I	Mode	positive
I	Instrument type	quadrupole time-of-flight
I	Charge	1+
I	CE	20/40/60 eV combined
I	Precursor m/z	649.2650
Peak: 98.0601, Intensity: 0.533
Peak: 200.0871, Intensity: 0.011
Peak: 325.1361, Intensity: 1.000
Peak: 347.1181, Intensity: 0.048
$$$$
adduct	[2M+H]+
formula	C16H18F2N2O3
smiles	CN1C(=O)CCC1C(=O)N1CCOC(c2ccc(F)c(F)c2)C1
